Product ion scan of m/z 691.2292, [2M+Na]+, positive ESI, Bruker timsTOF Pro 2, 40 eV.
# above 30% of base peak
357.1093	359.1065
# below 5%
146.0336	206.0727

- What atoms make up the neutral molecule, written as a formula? C16H19ClN4O2
- What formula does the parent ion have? C32H38Cl2N8NaO4+
- What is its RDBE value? 9
- Output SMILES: CC(C)N(Cc1cccc(Cl)c1)C(=O)C(=O)Nc1ccn(C)n1
